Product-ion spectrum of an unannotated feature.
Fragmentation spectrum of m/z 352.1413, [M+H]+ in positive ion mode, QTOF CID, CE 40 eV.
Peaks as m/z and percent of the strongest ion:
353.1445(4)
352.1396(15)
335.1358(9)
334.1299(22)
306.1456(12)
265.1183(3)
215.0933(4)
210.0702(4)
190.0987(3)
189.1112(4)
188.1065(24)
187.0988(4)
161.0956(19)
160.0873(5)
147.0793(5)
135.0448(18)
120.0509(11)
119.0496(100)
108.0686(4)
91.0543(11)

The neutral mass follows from [M+H]+ as 352.1413 - 1.0073 = 351.1340 Da.
10 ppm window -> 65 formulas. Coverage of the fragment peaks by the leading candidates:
C15H18FN5O4 -0.7 ppm, 97%
C10H19ClFN9O2 +1.7 ppm, 97%
C18H17N5O3 +2.5 ppm, 97%
C12H18N9O2P +5.5 ppm, 97%
Parsimony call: C18H17N5O3 (+2.5 ppm, RDBE 13) beats C15H18FN5O4, which covers the fragments equally but needs more heteroatom kinds.
Going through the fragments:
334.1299 C18H16N5O2+, loss of water (H2O)
306.1456 C18H18N4O+, loss of a nitro radical (NO2)
215.0933 C11H11N4O+, loss of C7H7NO2
187.0988 C10H11N4+, loss of C8H7NO3
160.0873 C9H10N3+, loss of C9H8N2O3
119.0496 C8H7O+, loss of C10H11N5O2
91.0543 C7H7+, loss of C11H11N5O3
Observed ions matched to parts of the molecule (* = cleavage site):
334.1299 *[N+](=O)c1cc(C(=O)Nc2ccc(-n3nc(C)cc3C)nc2)ccc1C
306.1456 *c1cc(C(=O)Nc2ccc(-n3nc(C)cc3C)nc2)ccc1C
215.0933 *C(=O)Nc1ccc(-n2nc(C)cc2C)nc1
187.0988 *Nc1ccc(-n2nc(C)cc2C)nc1
Name: N-[6-(3,5-dimethyl-1H-pyrazol-1-yl)pyridin-3-yl]-4-methyl-3-nitrobenzamide; Formula: C18H17N5O3; SMILES: Cc1cc(C)n(-c2ccc(NC(=O)c3ccc(C)c([N+](=O)[O-])c3)cn2)n1
